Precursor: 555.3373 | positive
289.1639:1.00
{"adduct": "[2M+Na]+", "formula": "C13H22N4O2", "precursor_ion": "C26H44N8NaO4+", "instrument": "Bruker timsTOF Pro 2", "collision_energy": "20 eV", "ccs": "235.7"}
